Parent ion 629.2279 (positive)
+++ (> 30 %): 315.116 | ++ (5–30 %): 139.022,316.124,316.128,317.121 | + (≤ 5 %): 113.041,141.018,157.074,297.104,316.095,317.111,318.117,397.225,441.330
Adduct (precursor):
[2M+H]+
Molecular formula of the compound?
C17H18N2O2S
Determine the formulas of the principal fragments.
315.116 C17H19N2O2S+; 139.022 C7H7OS+; 113.041 C6H9S+
Please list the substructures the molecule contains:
amide; lactam; benzene ring; thiophene
Resolved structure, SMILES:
Cc1cc(C(=O)Nc2ccc3c(c2)CCCC(=O)N3)sc1C
MS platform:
Bruker timsTOF Pro 2
Which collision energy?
20/40/60 eV combined
